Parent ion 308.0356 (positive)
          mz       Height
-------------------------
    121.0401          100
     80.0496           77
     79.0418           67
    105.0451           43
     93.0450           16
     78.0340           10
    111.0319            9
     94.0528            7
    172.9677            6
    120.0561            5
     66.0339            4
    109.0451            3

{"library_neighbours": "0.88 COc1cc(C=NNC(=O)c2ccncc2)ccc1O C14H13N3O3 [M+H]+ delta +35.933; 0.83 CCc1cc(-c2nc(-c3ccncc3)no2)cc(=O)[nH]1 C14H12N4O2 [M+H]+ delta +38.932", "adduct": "[M+H]+", "formula": "C14H11Cl2N3O", "smiles": "CC(=NNC(=O)c1ccncc1)c1ccc(Cl)c(Cl)c1", "instrument": "Orbitrap ID-X", "collision_energy": "NCE 60"}
